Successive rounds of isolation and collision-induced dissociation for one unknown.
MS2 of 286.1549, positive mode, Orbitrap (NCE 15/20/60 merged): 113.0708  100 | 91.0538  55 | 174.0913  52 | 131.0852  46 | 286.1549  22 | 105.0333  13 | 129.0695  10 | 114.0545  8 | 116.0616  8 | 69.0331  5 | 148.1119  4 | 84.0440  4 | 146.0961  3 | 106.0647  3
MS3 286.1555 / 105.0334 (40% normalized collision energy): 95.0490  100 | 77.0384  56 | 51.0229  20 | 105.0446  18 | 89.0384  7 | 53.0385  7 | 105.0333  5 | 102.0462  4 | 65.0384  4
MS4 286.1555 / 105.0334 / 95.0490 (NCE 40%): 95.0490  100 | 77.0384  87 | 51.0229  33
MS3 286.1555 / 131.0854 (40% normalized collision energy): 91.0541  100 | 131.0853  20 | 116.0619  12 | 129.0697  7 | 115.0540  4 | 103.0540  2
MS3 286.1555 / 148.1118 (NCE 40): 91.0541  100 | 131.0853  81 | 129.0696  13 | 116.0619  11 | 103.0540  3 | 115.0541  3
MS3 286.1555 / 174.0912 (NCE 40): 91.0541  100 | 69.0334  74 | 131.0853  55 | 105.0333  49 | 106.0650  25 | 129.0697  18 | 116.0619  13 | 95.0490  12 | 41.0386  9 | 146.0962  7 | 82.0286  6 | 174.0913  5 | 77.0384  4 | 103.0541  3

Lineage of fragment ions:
C16H20N3O2+, minus C6H9N3O2 gives C10H11+
C16H20N3O2+, minus C6H6N2O2 gives C10H14N+
C16H20N3O2+, minus C5H8N2O gives C11H12NO+
- Which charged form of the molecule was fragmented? [M+H]+
- Candidate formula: C16H19N3O2
- Write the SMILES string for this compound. Cc1cc(CNC(=O)N2CCCC2c2ccccc2)no1
- Common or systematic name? N-[(5-methyl-1,2-oxazol-3-yl)methyl]-2-phenylpyrrolidine-1-carboxamide
